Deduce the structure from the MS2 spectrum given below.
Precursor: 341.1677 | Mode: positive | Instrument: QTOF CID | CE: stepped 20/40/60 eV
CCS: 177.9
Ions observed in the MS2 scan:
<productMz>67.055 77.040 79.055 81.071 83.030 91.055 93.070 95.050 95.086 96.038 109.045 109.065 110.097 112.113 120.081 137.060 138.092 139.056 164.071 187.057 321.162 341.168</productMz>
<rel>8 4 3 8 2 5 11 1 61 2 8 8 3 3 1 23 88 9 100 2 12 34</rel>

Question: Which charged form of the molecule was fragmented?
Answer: [M+H]+
Question: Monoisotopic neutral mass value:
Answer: 340.1598
Question: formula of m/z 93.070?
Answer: C7H9+
Question: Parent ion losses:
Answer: FH (hydrogen fluoride) to 321.162
Question: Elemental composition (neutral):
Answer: C17H22F2N2O3
Question: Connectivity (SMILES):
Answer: COc1ccc(OC(F)F)c(CNC(=O)N2CCC3CCCC32)c1
